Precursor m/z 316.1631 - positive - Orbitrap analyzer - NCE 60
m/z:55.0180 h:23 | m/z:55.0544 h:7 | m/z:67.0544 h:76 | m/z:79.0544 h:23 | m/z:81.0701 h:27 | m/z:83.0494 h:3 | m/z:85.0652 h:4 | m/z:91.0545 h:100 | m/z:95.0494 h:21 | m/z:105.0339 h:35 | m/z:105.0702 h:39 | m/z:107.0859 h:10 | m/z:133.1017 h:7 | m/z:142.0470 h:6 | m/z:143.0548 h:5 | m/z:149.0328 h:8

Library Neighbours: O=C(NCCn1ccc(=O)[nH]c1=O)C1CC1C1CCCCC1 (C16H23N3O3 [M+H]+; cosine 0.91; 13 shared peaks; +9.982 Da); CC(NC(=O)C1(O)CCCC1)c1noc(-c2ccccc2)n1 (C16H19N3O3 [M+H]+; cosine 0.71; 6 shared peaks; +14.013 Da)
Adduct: [M+H]+
Formula: C15H20F3N3O
Precursor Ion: C15H21F3N3O+
Fragments: 105.0702 C8H9+, 105.0339 C7H5O+, 91.0545 C7H7+, 81.0701 C6H9+, 67.0544 C5H7+
Smiles: O=C(NCc1ncc(C(F)(F)F)[nH]1)C1CC1C1CCCCC1
